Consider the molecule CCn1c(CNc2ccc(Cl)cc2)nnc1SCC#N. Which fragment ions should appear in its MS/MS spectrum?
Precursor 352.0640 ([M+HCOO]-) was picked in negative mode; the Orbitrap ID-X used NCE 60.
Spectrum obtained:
|| ProductMz || I || label ||
|| 44.9977 || 100 ||  ||
|| 57.9752 || 11 ||  ||
|| 69.0453 || 43 ||  ||
|| 69.9752 || 9 || C2NS- ||
|| 71.9908 || 57 || C2H2NS- ||
|| 83.9909 || 5 ||  ||
|| 111.9971 || 7 ||  ||
|| 238.0086 || 17 ||  ||
